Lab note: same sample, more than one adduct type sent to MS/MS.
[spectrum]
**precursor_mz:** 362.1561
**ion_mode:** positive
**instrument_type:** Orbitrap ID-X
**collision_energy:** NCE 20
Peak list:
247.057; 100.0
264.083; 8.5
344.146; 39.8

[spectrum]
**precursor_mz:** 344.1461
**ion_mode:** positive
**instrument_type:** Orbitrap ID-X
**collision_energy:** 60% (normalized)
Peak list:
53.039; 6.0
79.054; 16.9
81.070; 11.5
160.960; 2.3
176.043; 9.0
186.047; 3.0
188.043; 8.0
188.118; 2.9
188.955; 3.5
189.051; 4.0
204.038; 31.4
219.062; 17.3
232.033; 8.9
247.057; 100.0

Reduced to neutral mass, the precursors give 361.1488 from 362.1561 as [M+H]+, 361.1494 from 344.1461 as [M+H-H2O]+.
FORMULA	C20H21F2NO3
FRAGMENTS	from the [M+H-H2O]+ precursor, 247.057 C14H9F2O2+, 219.062 C13H9F2O+, 204.038 C12H6F2O+, 81.070 C6H9+, 79.054 C6H7+
SMILES	COc1ccc(-c2ccc(C(=O)NCCC3(O)CCC3)c(F)c2)c(F)c1
NAME	2',3-difluoro-N-[2-(1-hydroxycyclobutyl)ethyl]-4'-methoxy-[1,1'-biphenyl]-4-carboxamide
